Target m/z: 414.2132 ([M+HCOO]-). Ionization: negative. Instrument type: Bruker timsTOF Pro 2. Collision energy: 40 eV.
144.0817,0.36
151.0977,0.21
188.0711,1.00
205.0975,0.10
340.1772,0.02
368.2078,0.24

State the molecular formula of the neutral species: C20H27N5O2
SMILES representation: CCn1cnnc1C1CCN(C(=O)CNC(=O)c2cc(C)cc(C)c2)CC1
